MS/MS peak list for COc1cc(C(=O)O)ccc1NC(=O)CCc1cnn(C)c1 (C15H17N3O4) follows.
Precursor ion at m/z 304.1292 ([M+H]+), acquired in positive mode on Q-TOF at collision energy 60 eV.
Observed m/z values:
92.0505 45 C6H6N+
93.0581 45 C6H7N+
94.0655 27 C6H8N+
95.0613 999 C5H7N2+
107.0374 33 C6H5NO+
109.0766 59 C6H9N2+
136.0402 78 C7H6NO2+
153.0424 55 C7H7NO3+
CCS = 183.8
